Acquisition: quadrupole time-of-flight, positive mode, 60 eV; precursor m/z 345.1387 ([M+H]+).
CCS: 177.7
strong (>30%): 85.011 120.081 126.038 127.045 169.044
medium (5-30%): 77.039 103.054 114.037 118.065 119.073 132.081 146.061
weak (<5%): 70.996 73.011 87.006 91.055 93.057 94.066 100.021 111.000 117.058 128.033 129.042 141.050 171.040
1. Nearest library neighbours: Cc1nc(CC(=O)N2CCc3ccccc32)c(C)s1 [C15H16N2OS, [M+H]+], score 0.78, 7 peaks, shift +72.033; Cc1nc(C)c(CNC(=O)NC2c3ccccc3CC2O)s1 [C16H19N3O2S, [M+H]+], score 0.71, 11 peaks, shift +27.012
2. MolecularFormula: C17H20N4O2S
3. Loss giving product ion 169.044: C10H12N2O
4. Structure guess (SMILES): Cc1nc(C)c(CNC(=O)NCC(=O)N2CCc3ccccc32)s1
5. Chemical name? 1-[2-(2,3-dihydro-1H-indol-1-yl)-2-oxoethyl]-3-[(2,4-dimethyl-1,3-thiazol-5-yl)methyl]urea
